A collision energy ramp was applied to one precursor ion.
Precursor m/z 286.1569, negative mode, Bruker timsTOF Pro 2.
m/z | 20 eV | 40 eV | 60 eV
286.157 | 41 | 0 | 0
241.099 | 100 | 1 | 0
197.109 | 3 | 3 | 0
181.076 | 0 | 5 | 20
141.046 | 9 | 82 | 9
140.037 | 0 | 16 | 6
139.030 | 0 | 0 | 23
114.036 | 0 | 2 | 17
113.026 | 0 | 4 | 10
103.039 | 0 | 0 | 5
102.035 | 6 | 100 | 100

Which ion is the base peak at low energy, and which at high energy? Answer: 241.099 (C14H13N2O2-) and 102.035 (C7H4N-), respectively.
ADDUCT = [M-H]-
FRAGMENTS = 241.099 C14H13N2O2-; 181.076 C12H9N2-; 141.046 C9H5N2-; 140.037 C9H4N2-; 139.030 C9H3N2-; 114.036 C8H4N-; 113.026 C8H3N-; 102.035 C7H4N-
FORMULA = C16H21N3O2
SMILES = CC(C)CC(NC(=O)c1ccc(C#N)cc1)C(=O)N(C)C
